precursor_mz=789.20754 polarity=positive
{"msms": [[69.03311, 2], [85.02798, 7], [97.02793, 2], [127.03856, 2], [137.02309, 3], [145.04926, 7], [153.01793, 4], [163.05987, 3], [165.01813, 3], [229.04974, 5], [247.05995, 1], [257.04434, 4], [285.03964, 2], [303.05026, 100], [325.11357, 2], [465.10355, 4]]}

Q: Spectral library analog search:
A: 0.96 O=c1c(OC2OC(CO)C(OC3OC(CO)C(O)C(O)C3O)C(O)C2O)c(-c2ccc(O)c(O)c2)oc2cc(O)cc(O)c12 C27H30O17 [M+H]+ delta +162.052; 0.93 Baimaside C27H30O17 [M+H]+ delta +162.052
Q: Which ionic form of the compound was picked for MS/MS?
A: [M+H]+
Q: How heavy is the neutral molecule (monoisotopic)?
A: 788.2011
Q: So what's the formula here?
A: C33H40O22
Q: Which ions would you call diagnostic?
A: 153.01793 = flavonoid A-ring RDA ion (1,3A+)
Q: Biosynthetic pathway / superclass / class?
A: Shikimates and Phenylpropanoids / Flavonoids / Flavonols
Q: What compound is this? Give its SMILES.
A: O=c1c(OC2OC(CO)C(O)C(O)C2OC2OC(CO)C(O)C(O)C2OC2OC(CO)C(O)C(O)C2O)c(-c2ccc(O)c(O)c2)oc2cc(O)cc(O)c12
Q: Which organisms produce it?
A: Pisum sativum
Q: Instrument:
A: Orbitrap ID-X
Q: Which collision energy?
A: stepped or merged NCE 15/20/60
